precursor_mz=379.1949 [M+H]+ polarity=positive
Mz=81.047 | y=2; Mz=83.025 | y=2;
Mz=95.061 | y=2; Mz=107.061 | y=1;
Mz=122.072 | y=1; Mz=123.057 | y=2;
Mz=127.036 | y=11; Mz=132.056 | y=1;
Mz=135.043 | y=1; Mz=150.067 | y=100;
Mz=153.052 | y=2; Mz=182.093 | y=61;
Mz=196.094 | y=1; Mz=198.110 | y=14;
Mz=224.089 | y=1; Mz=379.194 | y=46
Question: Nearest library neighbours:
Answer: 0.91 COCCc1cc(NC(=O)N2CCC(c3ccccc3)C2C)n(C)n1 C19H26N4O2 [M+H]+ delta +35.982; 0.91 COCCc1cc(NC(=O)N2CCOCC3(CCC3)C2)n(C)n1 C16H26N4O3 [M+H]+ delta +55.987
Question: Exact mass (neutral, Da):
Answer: 378.1867
Question: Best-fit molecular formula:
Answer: C19H24F2N4O2
Question: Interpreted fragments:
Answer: 198.110 C11H14F2N+, 182.093 C8H12N3O2+, 127.036 C7H5F2+
Question: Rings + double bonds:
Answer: 9
Question: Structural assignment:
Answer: COCCc1cc(NC(=O)N2CCCC(c3cc(F)ccc3F)C2)n(C)n1
Question: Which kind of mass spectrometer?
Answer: Bruker timsTOF Pro 2
Question: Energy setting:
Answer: stepped 20/40/60 eV
Question: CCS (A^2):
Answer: 192.6
